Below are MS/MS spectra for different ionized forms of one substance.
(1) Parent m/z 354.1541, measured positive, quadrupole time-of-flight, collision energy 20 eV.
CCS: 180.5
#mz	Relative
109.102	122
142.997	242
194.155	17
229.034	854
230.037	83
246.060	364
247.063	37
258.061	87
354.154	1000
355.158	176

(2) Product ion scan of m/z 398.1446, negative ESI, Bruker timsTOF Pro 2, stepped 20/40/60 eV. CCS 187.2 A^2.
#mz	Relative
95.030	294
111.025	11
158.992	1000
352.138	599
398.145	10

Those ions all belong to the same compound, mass 353.1468 from 354.1541 as [M+H]+; 353.1464 from 398.1446 as [M+HCOO]-.
Assigned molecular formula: C18H24FNO3S
Assign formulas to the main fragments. from the [M+H]+ precursor, 258.061 C11H13FNO3S+, 246.060 C10H13FNO3S+, 229.034 C10H10FO3S+, 142.997 C6H4FOS+, 109.102 C8H13+
2D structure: CC(CS(=O)(=O)c1ccc(F)cc1)C(=O)NCCC1=CCCCC1
